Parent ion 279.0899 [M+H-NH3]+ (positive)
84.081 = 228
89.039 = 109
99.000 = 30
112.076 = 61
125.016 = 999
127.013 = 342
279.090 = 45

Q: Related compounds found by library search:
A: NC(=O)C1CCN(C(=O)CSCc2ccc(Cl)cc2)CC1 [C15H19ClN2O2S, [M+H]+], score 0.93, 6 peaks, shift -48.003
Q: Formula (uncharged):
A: C14H18ClN3O2
Q: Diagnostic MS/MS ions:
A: 125.016 = chlorobenzyl; 84.081 = tetrahydropyridinium (piperidine type)
Q: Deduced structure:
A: C(NC(=O)C1CCCN(C(N)=O)C1)c1ccccc1Cl
Q: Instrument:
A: Bruker timsTOF Pro 2
Q: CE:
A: 20/40/60 eV combined
Q: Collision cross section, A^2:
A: 155.9
